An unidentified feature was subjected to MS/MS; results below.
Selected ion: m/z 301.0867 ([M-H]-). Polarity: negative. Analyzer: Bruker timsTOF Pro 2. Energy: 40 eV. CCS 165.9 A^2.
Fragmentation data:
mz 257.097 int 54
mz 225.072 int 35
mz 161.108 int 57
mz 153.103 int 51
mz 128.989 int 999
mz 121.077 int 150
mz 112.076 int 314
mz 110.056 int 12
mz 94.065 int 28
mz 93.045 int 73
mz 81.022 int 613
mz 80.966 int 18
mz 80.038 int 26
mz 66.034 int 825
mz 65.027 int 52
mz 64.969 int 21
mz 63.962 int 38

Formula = C12H18N2O5S
Smiles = [nH]1cc(S(=O)(=O)NCC2(CCOC)CC2)cc1C(=O)O
